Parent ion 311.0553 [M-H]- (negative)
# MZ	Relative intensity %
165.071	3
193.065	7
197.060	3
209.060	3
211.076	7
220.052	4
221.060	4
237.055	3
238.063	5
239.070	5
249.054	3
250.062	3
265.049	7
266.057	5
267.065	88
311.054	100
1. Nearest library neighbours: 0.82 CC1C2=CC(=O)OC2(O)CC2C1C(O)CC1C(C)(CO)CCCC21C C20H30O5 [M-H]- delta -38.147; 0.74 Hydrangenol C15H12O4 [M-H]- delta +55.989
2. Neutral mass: 312.0634
3. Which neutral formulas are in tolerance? C12H13ClN4O4 (+0.1 ppm), C11H13N4O5P (+0.7 ppm), C16H7F3N4 (+0.9 ppm), C17H12O6 (-2.6 ppm); 39 CHNOPSFCl formulas within 5 ppm
4. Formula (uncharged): C17H12O6
5. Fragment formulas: 267.065 C16H11O4-; 266.057 C16H10O4-; 265.049 C16H9O4-
6. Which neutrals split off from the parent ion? CO2 (carbon dioxide) to 267.065; CH2O2 (formic acid (or H2O + CO)) to 265.049
7. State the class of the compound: Naphthalenes / Naphthalenecarboxylic acids and derivatives
8. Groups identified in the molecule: carboxylic acid, phenol, benzene ring
9. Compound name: KS IV
10. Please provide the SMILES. O=C(O)c1cc(-c2ccc(O)c(O)c2)c2cc(O)c(O)cc2c1
11. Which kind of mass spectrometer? Orbitrap ID-X
12. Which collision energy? stepped or merged NCE 20/45/60
